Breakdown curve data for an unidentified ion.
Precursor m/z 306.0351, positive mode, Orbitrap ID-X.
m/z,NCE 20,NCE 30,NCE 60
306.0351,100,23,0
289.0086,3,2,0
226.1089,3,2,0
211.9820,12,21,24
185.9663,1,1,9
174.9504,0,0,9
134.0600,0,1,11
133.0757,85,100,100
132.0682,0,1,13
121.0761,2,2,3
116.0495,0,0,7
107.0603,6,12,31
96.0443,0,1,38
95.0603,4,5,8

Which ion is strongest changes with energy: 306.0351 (C12H13BrN5+) at the low end, 133.0757 (C8H9N2+) at the high end.
- Ion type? [M+H]+
- What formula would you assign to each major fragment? 211.9820 C7H7BrN3+; 133.0757 C8H9N2+; 132.0682 C8H8N2+; 107.0603 C6H7N2+
- Formula: C12H12BrN5
- Can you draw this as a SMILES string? c1(N2CC(Nc3ncc(Br)cn3)C2)ccccn1
- Which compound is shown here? 5-bromo-n-[1-(pyridin-2-yl)azetidin-3-yl]pyrimidin-2-amine
